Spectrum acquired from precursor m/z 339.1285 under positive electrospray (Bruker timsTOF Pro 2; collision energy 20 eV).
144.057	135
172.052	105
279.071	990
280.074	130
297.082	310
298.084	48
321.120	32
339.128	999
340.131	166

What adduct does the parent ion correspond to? [M+H]+. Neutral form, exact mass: 338.1201. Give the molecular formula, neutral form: C18H18N4OS. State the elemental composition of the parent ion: C18H19N4OS+. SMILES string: CC(C)Sc1ccccc1NC(=O)c1cc(-n2cccn2)ccn1.
